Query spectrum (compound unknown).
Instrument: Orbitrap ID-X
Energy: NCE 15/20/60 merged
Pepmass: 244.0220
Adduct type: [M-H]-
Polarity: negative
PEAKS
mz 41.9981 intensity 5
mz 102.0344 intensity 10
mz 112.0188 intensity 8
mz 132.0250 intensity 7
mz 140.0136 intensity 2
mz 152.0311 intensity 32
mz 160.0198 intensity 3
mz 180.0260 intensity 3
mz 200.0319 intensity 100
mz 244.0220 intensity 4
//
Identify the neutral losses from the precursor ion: CO2 (carbon dioxide) to 200.0319
What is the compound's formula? C10H6F3NO3
Name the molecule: 6-methyl-4-(trifluoromethyl)furo[2,3-b]pyridine-2-carboxylic acid
Any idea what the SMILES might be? Cc1cc(C(F)(F)F)c2cc(C(=O)O)oc2n1
